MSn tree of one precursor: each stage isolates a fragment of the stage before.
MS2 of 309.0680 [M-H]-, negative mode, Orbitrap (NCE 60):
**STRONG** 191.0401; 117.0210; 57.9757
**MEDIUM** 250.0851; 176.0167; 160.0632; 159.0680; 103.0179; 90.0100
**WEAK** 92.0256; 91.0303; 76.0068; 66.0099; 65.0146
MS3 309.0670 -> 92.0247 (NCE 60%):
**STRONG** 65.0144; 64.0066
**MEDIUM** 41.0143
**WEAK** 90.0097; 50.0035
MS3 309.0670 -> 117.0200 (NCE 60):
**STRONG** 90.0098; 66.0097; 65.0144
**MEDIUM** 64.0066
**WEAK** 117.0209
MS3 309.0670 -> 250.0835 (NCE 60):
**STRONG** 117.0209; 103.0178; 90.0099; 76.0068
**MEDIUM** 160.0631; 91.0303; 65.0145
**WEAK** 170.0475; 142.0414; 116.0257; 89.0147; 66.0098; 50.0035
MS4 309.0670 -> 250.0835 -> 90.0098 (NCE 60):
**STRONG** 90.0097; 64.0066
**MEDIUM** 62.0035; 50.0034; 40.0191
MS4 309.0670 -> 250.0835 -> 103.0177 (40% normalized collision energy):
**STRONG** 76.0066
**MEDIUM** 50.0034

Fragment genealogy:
C13H9N8S- -(C9H7N5S)-> C4H2N3-
C13H9N8S- -(C8H8N4S)-> C5HN4-
C13H9N8S- -(CHNS)-> C12H8N7- -(C8H8N4)-> C4N3-
C13H9N8S- -(CHNS)-> C12H8N7- -(C7H7N4)-> C5HN3-
1. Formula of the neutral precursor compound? C13H10N8S
2. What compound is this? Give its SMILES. Cn1c(Sc2ncc(C#N)c(N)n2)nnc1-c1ccncc1
